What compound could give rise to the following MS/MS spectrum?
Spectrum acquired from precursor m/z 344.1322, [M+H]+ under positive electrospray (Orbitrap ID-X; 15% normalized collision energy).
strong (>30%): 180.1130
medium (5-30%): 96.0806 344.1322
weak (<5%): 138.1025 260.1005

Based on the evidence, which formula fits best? C14H16F3N5O2
2D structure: Cc1nc(CN2CCC(Oc3nccc(C(F)(F)F)n3)CC2)no1
